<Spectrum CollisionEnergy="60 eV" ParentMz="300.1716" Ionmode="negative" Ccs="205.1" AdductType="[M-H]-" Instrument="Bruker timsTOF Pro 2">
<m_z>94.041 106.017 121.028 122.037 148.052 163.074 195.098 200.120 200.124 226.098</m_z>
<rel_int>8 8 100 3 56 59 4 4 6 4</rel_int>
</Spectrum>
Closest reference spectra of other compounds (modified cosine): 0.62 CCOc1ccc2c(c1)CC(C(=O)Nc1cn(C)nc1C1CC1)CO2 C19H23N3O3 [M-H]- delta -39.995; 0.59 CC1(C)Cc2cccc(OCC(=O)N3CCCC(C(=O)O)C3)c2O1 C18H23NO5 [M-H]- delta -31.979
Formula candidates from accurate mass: C17H23N3O2 (-0.5 ppm), C14H27ClF3N (+1.5 ppm), C10H23N9S (-2.8 ppm), C15H28NO3P (-6.0 ppm), C16H28ClNO2 (-6.6 ppm); 16 CHNOPSFCl formulas within 10 ppm
Identify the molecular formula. C17H23N3O2
Fragment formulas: 148.052 C7H6N3O-, 106.017 C5H2N2O-, 94.041 C4H4N3-
Any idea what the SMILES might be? COC(C)(C)C(=O)Nc1cc(CCc2ccccc2C)n[nH]1
